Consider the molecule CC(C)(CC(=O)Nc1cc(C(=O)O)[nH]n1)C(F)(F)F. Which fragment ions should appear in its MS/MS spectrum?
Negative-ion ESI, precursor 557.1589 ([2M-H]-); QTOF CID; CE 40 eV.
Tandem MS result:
intense (above 30% of base peak): 234.0863 / 278.0759
moderate (5-30%): 82.0415 / 168.0641
faint (below 5%): 65.0157
